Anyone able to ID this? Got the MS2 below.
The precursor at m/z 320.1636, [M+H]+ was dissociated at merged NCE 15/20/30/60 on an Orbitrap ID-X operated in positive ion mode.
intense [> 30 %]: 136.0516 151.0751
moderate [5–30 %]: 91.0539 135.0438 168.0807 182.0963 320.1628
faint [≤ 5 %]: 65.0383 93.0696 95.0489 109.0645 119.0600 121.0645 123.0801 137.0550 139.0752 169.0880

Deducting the [M+H]+ adduct from the precursor gives 320.1636 - 1.0073 = 319.1563 Da.
Formula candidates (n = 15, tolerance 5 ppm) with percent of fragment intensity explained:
C11H19F2N7O2 -1.6 ppm, 99%
C21H21NO2 -2.8 ppm, 99%
C12H23FN5O2P -3.2 ppm, 99%
C13H23ClFN5O -3.7 ppm, 88%
Candidate C21H21NO2 preferred (-2.8 ppm, RDBE 12); candidates such as C11H19F2N7O2 achieve the same coverage only with more heteroatom kinds.
The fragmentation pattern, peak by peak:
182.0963 C13H12N+, loss of C8H10O2
168.0807 C12H10N+, loss of C9H12O2
151.0751 C9H11O2+, loss of C12H11N
136.0516 C8H8O2+, loss of C13H14N
135.0438 C8H7O2+, loss of C13H15N
109.0645 C7H9O+, loss of C14H13NO
91.0539 C7H7+, loss of C14H15NO2; benzyl/tropylium
So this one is N-(2,3-dimethoxybenzyl)-1,2-dihydroacenaphthylen-5-amine, C21H21NO2, with SMILES COc1cccc(CNc2ccc3c4c(cccc24)CC3)c1OC.
